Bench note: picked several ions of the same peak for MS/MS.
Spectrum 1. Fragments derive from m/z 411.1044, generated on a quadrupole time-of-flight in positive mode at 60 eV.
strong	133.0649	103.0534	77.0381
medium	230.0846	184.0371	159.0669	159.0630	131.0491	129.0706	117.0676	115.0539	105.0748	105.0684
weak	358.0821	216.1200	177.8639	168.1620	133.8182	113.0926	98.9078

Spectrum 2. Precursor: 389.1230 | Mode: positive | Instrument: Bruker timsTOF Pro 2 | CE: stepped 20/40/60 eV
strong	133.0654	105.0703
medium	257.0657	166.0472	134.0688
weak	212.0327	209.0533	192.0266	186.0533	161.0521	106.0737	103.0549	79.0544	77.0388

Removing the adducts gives 388.1152 from 411.1044 as [M+Na]+, 388.1157 from 389.1230 as [M+H]+.
FORMULA	C19H15F3N4O2
FRAGMENTS	from the [M+H]+ precursor, 257.0657 C10H8F3N4O+; 105.0703 C8H9+; 79.0544 C6H7+
SMILES	O=C(NC1CCOc2ccccc21)c1cn(-c2ccccc2C(F)(F)F)nn1
NAME	N-(3,4-dihydro-2H-1-benzopyran-4-yl)-1-[2-(trifluoromethyl)phenyl]-1H-1,2,3-triazole-4-carboxamide
